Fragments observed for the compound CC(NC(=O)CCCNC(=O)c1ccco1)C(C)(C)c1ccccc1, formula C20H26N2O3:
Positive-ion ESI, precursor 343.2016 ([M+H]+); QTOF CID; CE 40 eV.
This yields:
86.060 14 C4H8NO+
91.055 28
95.013 100 C5H3O2+
105.070 27 C8H9+
147.117 3 C11H15+
180.066 2 C9H10NO3+
